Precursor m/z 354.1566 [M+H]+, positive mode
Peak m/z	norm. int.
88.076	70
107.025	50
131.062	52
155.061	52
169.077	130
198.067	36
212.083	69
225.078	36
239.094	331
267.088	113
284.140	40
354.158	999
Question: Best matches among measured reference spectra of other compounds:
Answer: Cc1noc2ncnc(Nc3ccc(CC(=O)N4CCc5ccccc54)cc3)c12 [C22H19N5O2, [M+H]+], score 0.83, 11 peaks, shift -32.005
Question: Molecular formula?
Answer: C18H19N5O3
Question: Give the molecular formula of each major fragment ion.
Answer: 267.088 C14H11N4O2+, 239.094 C13H11N4O+, 169.077 C11H9N2+, 155.061 C10H7N2+, 88.076 C4H10NO+
Question: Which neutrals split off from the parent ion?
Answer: C4H9NO (morpholine) to 267.088
Question: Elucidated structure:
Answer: c12ncnc(Nc3ccc(CC(=O)N4CCOCC4)cc3)c1c(C)no2
Question: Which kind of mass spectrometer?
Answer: Bruker timsTOF Pro 2
Question: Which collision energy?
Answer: stepped 20/40/60 eV
Question: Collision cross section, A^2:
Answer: 192.3
